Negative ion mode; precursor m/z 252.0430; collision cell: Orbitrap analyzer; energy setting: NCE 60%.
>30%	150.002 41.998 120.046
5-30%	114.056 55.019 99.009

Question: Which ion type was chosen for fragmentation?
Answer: [M-H]-
Question: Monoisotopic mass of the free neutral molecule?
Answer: 253.0506
Question: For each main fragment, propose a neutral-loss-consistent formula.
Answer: 114.056 C5H8NO2-, 99.009 C4H3O3-, 55.019 C3H3O-, 41.998 CNO-
Question: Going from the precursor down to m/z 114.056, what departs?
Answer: C7H3ClO
Question: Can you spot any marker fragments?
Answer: 41.998 = cyanate
Question: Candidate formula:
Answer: C12H12ClNO3
Question: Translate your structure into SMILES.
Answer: O=C(O)C1CC(=O)N(Cc2ccccc2Cl)C1
